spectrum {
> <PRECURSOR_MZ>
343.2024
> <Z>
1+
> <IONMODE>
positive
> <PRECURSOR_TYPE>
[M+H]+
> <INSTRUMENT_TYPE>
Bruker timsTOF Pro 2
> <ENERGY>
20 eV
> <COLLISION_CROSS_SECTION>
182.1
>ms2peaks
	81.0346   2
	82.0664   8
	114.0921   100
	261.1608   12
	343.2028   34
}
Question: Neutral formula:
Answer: C20H26N2O3
Question: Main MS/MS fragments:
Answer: 261.1608 C15H21N2O2+; 114.0921 C6H12NO+; 82.0664 C5H8N+
Question: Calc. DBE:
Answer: 9
Question: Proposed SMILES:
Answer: COC1CC(C(=O)N(Cc2cccc(C)c2)Cc2ccco2)N(C)C1
